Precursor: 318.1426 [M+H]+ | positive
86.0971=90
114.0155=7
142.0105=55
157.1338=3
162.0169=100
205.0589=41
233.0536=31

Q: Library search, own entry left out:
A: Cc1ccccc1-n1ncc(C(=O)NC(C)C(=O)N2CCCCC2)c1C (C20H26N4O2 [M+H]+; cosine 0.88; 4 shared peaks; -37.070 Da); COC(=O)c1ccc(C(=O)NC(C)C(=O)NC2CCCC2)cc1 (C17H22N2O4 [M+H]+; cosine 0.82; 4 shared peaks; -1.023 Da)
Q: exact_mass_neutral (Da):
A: 317.1351
Q: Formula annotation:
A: C14H18F3N3O2
Q: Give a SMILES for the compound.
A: CC(NC(=O)c1c[nH]c(C(F)(F)F)c1)C(=O)N1CCCCC1
Q: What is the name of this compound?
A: N-[(2S)-1-oxo-1-(piperidin-1-yl)propan-2-yl]-5-(trifluoromethyl)-1H-pyrrole-3-carboxamide
Q: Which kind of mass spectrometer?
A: Bruker timsTOF Pro 2
Q: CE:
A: stepped 20/40/60 eV
Q: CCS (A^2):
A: 172.4
